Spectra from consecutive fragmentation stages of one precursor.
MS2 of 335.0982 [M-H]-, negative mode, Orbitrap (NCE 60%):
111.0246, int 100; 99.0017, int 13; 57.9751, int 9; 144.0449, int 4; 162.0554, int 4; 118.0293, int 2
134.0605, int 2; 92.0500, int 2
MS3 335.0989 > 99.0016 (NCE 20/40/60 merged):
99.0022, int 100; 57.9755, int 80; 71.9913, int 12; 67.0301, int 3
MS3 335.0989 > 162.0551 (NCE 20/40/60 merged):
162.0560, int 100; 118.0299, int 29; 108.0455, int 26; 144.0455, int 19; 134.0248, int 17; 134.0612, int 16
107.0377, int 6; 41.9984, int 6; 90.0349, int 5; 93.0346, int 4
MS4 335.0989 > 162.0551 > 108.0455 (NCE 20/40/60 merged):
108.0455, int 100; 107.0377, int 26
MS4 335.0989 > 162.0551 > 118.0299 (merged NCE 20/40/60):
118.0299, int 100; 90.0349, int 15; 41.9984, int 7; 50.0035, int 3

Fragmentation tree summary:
C15H16FN4O2S- -(C12H13FN2O2)-> C3H3N2S-
C15H16FN4O2S- -(C6H8FN3S)-> C9H8NO2- -(C3H2O)-> C6H6NO-
C15H16FN4O2S- -(C6H8FN3S)-> C9H8NO2- -(C2H4O)-> C7H4NO-
1. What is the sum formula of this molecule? C15H17FN4O2S
2. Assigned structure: Cc1nnc(N2CC(NC(=O)C(C)Oc3ccccc3F)C2)s1
